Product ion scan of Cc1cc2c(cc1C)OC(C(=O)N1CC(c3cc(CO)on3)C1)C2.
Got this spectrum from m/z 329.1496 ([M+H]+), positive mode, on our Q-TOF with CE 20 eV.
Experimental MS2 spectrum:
mass 119.086 ab 43
mass 126.056 ab 63
mass 147.082 ab 547
mass 155.083 ab 830
mass 175.076 ab 86
mass 176.108 ab 25
mass 301.156 ab 96
mass 329.150 ab 999
CCS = 185.0
